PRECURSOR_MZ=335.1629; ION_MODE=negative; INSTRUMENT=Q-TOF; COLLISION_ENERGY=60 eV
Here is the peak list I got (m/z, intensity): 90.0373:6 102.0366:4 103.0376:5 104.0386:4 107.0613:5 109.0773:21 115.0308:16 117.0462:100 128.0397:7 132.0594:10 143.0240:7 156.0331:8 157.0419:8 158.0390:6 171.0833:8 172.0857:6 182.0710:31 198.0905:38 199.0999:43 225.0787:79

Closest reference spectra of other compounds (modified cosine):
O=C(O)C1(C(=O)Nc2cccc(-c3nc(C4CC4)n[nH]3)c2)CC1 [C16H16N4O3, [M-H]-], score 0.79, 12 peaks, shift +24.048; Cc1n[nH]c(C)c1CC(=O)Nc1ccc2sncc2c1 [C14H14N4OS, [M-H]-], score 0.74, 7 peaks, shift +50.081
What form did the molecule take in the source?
[M-H]-
Molecular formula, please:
C18H20N6O
Exercise: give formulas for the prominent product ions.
225.0787 C12H9N4O-, 199.0999 C11H11N4-, 182.0710 C11H8N3-, 128.0397 C8H4N2-, 117.0462 C7H5N2-, 109.0773 C6H9N2-, 107.0613 C6H7N2-, 102.0366 C7H4N-
Output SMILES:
C(=O)(Nc1cccc(-c2nc(C3CC3)n[nH]2)c1)c1c(C)nn(C)c1C
